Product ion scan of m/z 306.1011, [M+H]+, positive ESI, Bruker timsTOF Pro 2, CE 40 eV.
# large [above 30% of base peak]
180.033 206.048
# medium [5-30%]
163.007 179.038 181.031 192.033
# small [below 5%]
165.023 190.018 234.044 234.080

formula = C15H16ClN3O2
smiles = CC(OCC1CC1)C(=O)Nc1ccc2cc(Cl)cnc2n1
